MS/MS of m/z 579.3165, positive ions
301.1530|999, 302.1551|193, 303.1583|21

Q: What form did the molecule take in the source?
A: [2M+Na]+
Q: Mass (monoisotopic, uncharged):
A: 278.1630
Q: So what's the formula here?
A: C15H22N2O3
Q: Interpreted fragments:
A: 301.1530 C15H22N2NaO3+
Q: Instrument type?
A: Bruker timsTOF Pro 2
Q: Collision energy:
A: 60 eV
Q: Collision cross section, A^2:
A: 238.9
